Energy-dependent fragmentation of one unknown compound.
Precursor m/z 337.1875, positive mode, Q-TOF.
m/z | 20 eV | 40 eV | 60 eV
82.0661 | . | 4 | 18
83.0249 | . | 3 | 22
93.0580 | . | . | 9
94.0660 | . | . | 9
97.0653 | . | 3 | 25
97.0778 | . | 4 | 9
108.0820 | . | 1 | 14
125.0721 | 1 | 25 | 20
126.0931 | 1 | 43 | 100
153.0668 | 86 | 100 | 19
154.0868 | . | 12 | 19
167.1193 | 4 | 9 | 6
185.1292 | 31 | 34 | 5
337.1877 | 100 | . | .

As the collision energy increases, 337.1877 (C16H25N4O4+) gives way to 126.0931 (C7H12NO+) as the dominant ion.
Adduct: [M+H]+
Fragments: 185.1292 C9H17N2O2+; 154.0868 C8H12NO2+; 153.0668 C7H9N2O2+; 126.0931 C7H12NO+; 125.0721 C6H9N2O+; 108.0820 C7H10N+; 97.0653 C6H9O+; 83.0249 C3H3N2O+
Formula: C16H24N4O4
Smiles: CNC(=O)C12CCOCC1CN(C(=O)CCCc1nc(C)no1)C2
